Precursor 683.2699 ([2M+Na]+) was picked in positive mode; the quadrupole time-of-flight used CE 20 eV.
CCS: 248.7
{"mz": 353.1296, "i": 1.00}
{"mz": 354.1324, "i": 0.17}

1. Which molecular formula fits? C18H22N2O2S
2. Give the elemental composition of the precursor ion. C36H44N4NaO4S2+
3. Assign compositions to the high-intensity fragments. 353.1296 C18H22N2NaO2S+
